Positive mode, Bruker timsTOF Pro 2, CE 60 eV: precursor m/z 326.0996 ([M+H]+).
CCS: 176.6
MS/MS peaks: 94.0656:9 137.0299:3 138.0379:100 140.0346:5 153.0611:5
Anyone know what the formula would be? C14H19N3O2S2
Translate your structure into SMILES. CSc1ccc(N(C)S(=O)(=O)c2cn(C(C)C)cn2)cc1
